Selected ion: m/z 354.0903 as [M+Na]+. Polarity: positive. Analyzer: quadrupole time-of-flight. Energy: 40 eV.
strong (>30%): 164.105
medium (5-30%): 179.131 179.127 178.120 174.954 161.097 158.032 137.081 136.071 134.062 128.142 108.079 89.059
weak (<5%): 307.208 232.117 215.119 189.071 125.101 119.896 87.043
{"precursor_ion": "C15H22ClNNaO3S+", "fragments": "179.127 C9H18NNaO+; 178.120 C9H17NNaO+; 164.105 C8H15NNaO+; 128.142 C8H18N+; 108.079 C5H11NNa+", "formula": "C15H22ClNO3S", "smiles": "CC(C)C(C)NC(=O)C(C)(C)S(=O)(=O)c1ccc(Cl)cc1", "name": "2-(4-chlorobenzenesulfonyl)-2-methyl-N-(3-methylbutan-2-yl)propanamide"}
